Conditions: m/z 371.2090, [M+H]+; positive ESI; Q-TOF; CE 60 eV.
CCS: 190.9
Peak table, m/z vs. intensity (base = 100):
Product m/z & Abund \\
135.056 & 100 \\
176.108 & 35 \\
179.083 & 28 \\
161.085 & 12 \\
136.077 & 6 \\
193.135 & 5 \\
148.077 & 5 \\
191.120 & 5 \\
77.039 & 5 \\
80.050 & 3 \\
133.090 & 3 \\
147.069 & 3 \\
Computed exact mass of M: 370.2005
Identify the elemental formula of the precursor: C20H27N4O3+
Dominant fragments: 193.135 C11H17N2O+, 179.083 C9H11N2O2+, 176.108 C11H14NO+, 136.077 C8H10NO+, 135.056 C7H7N2O+
Which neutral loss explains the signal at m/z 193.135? C9H10N2O2
Write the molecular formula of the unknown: C20H26N4O3
What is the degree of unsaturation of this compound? 10
Compound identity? rac-2-{1-[(5R,7S)-5,7-dimethyl-1H,4H,5H,7H-pyrano[3,4-c]pyrazole-3-carbonyl]piperidin-4-yl}-5-methoxypyridine
SMILES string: COc1ccc(C2CCN(C(=O)c3n[nH]c4c3CC(C)OC4C)CC2)nc1
